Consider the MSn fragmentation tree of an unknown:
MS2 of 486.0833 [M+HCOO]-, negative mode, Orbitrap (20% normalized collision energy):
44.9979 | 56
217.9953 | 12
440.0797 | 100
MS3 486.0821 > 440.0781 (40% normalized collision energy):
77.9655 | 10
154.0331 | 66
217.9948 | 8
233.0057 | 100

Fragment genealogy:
C19H24N3O6S3- -(CH2O2)-> C18H22N3O4S3-
1. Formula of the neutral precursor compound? C18H23N3O4S3
2. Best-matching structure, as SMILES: CN(C)C(=O)c1csc(S(=O)(=O)N2CCC(C(=O)NCc3cccs3)CC2)c1
3. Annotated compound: 1-{[4-(DIMETHYLCARBAMOYL)THIOPHEN-2-YL]SULFONYL}-N-[(THIOPHEN-2-YL)METHYL]PIPERIDINE-4-CARBOXAMIDE
